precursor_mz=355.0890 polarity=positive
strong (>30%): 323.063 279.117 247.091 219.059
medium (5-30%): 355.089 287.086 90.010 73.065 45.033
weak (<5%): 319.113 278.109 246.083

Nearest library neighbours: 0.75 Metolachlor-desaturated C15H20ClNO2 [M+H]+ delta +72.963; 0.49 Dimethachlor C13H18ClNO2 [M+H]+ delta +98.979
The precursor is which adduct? [M+H]+
Anyone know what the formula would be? C16H19ClN2O3S
The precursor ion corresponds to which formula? C16H20ClN2O3S+
Chemotaxonomic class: Phenol ethers / Anisoles
SMILES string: COCCCN(C(=O)CCl)c1nc(-c2ccc(OC)cc2)cs1
Which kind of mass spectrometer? Orbitrap ID-X
Collision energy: 30% (normalized)
